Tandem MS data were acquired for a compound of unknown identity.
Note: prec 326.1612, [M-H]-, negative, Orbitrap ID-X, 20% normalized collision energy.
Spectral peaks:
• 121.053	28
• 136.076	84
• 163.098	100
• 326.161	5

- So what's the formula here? C17H21N5O2
- Which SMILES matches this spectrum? COc1ccc(C)cc1NC(=O)Nc1cnc(N2CCCC2)nc1
